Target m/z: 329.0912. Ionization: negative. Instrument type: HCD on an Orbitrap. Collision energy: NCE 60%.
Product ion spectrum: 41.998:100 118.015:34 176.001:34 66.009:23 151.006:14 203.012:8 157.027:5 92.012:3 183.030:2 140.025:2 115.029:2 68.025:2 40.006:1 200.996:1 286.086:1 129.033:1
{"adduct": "[M-H]-", "formula": "C15H15ClN6O", "fragments": "118.015 C4N5-", "rdbe": "11", "smiles": "Clc1cccc(Nc2nc3nonc3nc2N2CCCCC2)c1"}
